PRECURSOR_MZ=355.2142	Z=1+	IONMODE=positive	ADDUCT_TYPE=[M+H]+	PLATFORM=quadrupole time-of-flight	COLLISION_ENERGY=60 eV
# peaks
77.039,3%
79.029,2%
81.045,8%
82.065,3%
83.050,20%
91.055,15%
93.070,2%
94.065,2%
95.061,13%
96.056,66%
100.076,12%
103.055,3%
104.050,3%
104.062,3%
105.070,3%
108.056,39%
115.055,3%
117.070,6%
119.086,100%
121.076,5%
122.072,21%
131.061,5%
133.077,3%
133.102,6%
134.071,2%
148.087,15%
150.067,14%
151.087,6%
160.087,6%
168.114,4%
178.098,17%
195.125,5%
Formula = C20H26N4O2
Fragments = 119.086 C9H11+, 108.056 C5H6N3+, 96.056 C4H6N3+
Smiles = Cc1ccc(CCC(=O)NC2CCOCC2Nc2ccncn2)c(C)c1
